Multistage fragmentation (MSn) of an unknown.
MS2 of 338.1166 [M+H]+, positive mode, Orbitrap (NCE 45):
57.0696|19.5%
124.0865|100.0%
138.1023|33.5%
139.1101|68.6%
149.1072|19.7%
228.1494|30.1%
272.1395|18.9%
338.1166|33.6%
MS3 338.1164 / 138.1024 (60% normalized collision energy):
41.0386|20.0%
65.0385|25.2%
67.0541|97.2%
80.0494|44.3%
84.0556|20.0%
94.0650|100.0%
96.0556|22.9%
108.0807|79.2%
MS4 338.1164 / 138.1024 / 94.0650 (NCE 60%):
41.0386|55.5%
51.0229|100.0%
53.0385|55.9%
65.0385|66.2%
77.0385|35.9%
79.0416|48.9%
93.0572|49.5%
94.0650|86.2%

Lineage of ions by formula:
C15H20N3O4S+, minus C8H8O4S gives C7H12N3+, minus CH4N2 gives C6H8N+
{"formula": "C15H19N3O4S", "smiles": "Cc1ccc(S(=O)(=O)Nc2cc(C(C)(C)C)[nH]n2)cc1C(=O)O"}
